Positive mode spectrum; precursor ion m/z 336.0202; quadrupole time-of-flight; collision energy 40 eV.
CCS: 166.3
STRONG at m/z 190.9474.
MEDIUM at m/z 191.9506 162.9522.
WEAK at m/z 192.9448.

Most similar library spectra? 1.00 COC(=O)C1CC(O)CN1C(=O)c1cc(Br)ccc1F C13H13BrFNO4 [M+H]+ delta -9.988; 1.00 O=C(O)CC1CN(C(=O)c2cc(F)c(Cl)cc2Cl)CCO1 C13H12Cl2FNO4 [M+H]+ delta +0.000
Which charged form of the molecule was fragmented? [M+H]+
Which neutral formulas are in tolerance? C13H12Cl2FNO4 (+0.5 ppm), C10H8F2N3O6P (+3.1 ppm), C15H5F4N3S (-3.3 ppm); 97 CHNOPSFCl formulas within 10 ppm
Molecular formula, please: C13H12Cl2FNO4
Top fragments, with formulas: 190.9474 C7H2Cl2FO+; 162.9522 C6H2Cl2F+
Moieties: ester, amide, alcohol, methoxy, benzene ring, pyrrolidine, aryl fluoride
Annotation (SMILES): COC(=O)C1CC(O)CN1C(=O)c1cc(F)c(Cl)cc1Cl
